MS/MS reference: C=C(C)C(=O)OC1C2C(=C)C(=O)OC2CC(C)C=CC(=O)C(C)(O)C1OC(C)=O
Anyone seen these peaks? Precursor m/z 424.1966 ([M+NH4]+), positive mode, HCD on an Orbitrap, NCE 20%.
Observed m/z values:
69.0331 = 44 [C4H5O+]
155.0852 = 13
173.0958 = 23
197.0961 = 16
201.0909 = 32
215.1066 = 38 [C14H15O2+]
219.1013 = 22 [C13H15O3+]
239.1492 = 22
243.1013 = 57 [C15H15O3+]
261.1118 = 100 [C15H17O4+]
321.1331 = 18 [C17H21O6+]
347.1487 = 56 [C19H23O6+]
